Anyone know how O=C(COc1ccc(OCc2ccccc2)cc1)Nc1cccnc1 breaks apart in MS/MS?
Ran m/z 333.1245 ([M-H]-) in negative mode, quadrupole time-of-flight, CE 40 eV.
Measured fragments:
mz[184.0644]=188
mz[134.0241]=35 C7H4NO2-
mz[133.0409]=303 C7H5N2O-
mz[121.0298]=43 C7H5O2-
mz[108.0219]=1000 C6H4O2-
mz[94.0296]=21
